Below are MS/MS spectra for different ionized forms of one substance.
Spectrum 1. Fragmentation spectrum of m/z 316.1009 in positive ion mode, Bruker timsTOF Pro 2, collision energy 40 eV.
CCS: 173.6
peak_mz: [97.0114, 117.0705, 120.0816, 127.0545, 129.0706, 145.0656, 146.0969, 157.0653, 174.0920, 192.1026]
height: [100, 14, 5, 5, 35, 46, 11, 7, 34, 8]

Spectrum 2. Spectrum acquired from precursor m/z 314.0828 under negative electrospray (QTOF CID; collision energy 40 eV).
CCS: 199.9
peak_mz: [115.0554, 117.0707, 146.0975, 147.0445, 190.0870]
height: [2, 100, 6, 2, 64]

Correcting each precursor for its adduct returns 315.0936 from 316.1009 as [M+H]+, 315.0901 from 314.0828 as [M-H]-.
Question: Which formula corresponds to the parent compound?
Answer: C17H17NO3S
Question: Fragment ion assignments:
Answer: from the [M-H]- precursor, 190.0870 C11H12NO2-; 146.0975 C10H12N-; 117.0707 C9H9-
Question: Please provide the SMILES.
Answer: O=C(O)C1CN(C(=O)Cc2ccsc2)CC1c1ccccc1
